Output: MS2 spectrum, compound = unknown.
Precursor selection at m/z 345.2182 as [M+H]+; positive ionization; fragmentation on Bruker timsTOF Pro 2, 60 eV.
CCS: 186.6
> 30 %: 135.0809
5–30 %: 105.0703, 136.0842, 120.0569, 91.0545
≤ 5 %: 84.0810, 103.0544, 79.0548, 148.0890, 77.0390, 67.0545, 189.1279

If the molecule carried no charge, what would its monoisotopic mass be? 344.2100. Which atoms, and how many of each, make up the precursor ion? C20H29N2O3+. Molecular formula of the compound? C20H28N2O3. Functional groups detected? amide; lactam; methoxy; benzene ring. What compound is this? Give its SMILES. COc1cc(C2(C(=O)NC3CCCCNC3=O)CCCC2)ccc1C.
